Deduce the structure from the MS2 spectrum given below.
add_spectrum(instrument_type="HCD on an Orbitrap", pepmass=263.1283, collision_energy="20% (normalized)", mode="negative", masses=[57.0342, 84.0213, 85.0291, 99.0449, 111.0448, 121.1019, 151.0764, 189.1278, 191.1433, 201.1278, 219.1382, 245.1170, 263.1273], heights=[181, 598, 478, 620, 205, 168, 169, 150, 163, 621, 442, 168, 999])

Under [M-H]-, neutral M equals 263.1283 + 1.0073 = 264.1356 Da.
Searched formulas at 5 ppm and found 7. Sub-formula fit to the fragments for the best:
C10H21ClN4O2 +1.0 ppm, 69%
C9H21N4O3P +1.7 ppm, 69%
C15H20O4 -2.2 ppm, 96%
C8H17FN6O3 +3.6 ppm, 61%
Unlike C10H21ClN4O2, C15H20O4 can explain m/z 201.1278, namely as C14H17O-.
Fragment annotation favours C15H20O4, with a -2.2 ppm error and RDBE of 6.
Fragment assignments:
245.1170 C15H17O3-, loss of water (H2O)
219.1382 C14H19O2-, loss of carbon dioxide (CO2)
201.1278 C14H17O-, loss of CH2O3
191.1433 C13H19O-, loss of C2O3
189.1278 C13H17O-, loss of C2H2O3
57.0342 C3H5O-, loss of C12H14O3
Which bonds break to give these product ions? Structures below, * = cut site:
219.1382 *C(=C)C1C(*)C=C(C)CCC=C(CO)CC1O
57.0342 *C(=C)C(*)=O
Which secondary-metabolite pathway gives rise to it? Terpenoids / Sesquiterpenoids
Family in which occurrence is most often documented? Asteraceae
Result: (6Z,10E)-4-hydroxy-6-(hydroxymethyl)-10-methyl-3-methylidene-3a,4,5,8,9,11a-hexahydrocyclodeca[b]furan-2-one | C15H20O4 | C=C1C(=O)OC2C=C(C)CCC=C(CO)CC(O)C12
